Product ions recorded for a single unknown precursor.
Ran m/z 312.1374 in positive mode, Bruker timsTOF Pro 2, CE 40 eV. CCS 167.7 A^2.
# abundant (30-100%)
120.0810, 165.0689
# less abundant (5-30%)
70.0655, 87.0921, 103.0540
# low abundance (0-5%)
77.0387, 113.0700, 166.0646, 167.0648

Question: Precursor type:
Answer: [M+H]+
Question: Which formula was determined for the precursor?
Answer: C14H22N3O3S+
Question: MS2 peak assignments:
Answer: 165.0689 C5H13N2O2S+; 120.0810 C8H10N+; 103.0540 C8H7+
Question: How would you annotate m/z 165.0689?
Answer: C5H13N2O2S+
Question: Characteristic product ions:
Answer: 120.0810 = phenylalanine immonium; 77.0387 = phenyl; 70.0655 = pyrrolinium (proline/pyrrolidine immonium)
Question: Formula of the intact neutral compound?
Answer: C14H21N3O3S
Question: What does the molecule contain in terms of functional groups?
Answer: amide, primary amine, sulfonamide, benzene ring, pyrrolidine
Question: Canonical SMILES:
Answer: O=S(C)(=O)NC1CCN(C(=O)C(N)Cc2ccccc2)C1
